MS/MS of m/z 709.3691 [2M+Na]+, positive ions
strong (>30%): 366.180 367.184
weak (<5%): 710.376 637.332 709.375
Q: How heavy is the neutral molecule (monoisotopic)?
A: 343.1896
Q: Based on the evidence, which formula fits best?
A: C19H25N3O3
Q: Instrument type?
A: Bruker timsTOF Pro 2
Q: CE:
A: 20/40/60 eV combined
Q: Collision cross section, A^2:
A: 248.4
